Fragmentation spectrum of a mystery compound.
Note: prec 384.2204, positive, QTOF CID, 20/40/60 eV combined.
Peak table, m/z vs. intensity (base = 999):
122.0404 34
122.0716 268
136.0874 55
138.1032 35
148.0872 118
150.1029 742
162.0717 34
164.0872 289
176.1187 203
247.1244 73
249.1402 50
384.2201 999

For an [M+H]+ ion, the uncharged species has mass 384.2204 - 1.0073 = 383.2131 Da.
Taking C21H26FN5O from the 44 candidates at 10 ppm (+2.6 ppm error, RDBE 11).
Can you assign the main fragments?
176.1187 C10H14N3+, loss of C11H13FN2O
164.0872 C10H11FN+, loss of C11H16N4O
150.1029 C8H12N3+, loss of C13H15FN2O
148.0872 C8H10N3+, loss of C13H17FN2O
122.0716 C6H8N3+, loss of C15H19FN2O
Top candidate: 1-(2-fluorophenyl)-3-[4-(6-methylpyridazin-3-yl)-1,4-diazepan-1-yl]piperidin-2-one, C21H26FN5O, SMILES Cc1ccc(N2CCCN(C3CCCN(c4ccccc4F)C3=O)CC2)nn1
